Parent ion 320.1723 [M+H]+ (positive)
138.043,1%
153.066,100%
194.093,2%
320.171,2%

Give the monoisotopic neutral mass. 319.1644
Predicted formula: C15H21N5O3
Which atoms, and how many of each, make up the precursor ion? C15H22N5O3+
Which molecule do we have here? 1-(5-methoxy-1,3-dimethyl-1H-pyrazole-4-carbonyl)-3-(3-methyl-1,2,4-oxadiazol-5-yl)piperidine
Structure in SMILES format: COc1c(C(=O)N2CCCC(c3nc(C)no3)C2)c(C)nn1C
MS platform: Bruker timsTOF Pro 2
Energy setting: 20 eV
CCS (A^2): 169.6
